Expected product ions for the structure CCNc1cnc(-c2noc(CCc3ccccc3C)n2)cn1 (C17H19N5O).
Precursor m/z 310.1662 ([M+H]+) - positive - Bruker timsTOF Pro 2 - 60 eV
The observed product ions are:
# mz|relative abundance|assignment
77.039|19|C6H5+
79.055|16|C6H7+
91.055|18|C7H7+
93.009|8|C4HN2O+
94.040|9|C4H4N3+
95.061|7|
103.055|18|C8H7+
104.025|7|C5H2N3+
105.070|68|C8H9+
117.070|11|C9H9+
119.086|11|C9H11+
120.020|8|
121.051|100|C5H5N4+
137.046|49|
149.082|21|C7H9N4+
165.077|7|
CCS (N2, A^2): 185.8
